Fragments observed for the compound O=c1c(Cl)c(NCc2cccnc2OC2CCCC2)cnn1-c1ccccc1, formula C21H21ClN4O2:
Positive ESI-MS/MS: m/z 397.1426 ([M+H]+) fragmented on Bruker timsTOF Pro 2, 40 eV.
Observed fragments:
 m/z (Th) INTENSITY     label
=============================
   80.050      0.13    C5H6N+
  108.045      1.00   C6H6NO+
  222.043      0.71 C10H9ClN3O+
CCS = 194.4
